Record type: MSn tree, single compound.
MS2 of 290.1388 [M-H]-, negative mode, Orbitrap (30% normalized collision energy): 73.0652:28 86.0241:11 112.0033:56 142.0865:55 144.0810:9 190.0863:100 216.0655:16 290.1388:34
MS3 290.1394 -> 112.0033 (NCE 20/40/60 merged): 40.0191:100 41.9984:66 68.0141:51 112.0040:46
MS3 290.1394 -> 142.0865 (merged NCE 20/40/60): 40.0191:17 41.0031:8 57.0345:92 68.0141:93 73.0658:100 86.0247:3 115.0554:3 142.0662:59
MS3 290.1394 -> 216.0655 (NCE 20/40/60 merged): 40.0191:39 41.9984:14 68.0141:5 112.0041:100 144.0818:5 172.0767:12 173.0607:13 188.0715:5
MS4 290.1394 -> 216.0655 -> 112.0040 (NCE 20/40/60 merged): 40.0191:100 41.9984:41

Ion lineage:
C16H20NO4- -(C12H18O)-> C4H2NO3-
C16H20NO4- -(C9H8O2)-> C7H12NO2-
C16H20NO4- -(C4H10O)-> C12H10NO3- -(C8H8)-> C4H2NO3-
1. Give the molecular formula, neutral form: C16H21NO4
2. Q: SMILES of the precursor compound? CC(C)(C)OC(=O)N1CC(c2ccccc2)CC1C(=O)O
